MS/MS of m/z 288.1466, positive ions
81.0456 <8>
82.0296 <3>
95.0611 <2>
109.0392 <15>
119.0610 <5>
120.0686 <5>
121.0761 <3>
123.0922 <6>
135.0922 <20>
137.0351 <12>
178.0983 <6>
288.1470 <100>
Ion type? [M+H]+. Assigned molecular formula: C14H17N5O2. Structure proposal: COc1ccc(C(=O)N2CCCC(c3ncc[nH]3)C2)nn1. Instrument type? Bruker timsTOF Pro 2. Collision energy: stepped 20/40/60 eV. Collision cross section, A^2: 164.8.
